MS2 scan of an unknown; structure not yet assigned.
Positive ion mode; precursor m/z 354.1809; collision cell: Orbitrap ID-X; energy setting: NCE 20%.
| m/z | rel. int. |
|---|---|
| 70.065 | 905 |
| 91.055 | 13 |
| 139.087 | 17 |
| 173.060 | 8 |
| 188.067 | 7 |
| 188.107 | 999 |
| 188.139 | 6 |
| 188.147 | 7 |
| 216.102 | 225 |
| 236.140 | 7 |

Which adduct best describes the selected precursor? [M+H]+. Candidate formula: C20H23N3O3. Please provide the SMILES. COc1ccc(N(C)C(=O)C2CCCN2C(=O)Cc2ccccc2)cn1.
